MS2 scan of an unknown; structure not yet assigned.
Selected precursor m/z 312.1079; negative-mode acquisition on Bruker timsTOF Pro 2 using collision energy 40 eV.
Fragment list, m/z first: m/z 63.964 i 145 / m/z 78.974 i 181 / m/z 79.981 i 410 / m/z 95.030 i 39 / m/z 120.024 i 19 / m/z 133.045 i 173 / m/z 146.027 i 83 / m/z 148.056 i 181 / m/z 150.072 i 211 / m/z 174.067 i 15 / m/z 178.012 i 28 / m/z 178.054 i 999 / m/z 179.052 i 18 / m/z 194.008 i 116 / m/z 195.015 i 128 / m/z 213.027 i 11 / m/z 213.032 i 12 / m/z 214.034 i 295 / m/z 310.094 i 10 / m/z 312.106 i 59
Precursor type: [M-H]-
Based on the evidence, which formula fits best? C15H20FNO3S
Proper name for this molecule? N-(5-fluoro-2,3-dihydro-1H-inden-1-yl)-1-(methoxymethyl)cyclobutane-1-sulfonamide
Connectivity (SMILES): COCC1(S(=O)(=O)NC2CCc3cc(F)ccc32)CCC1
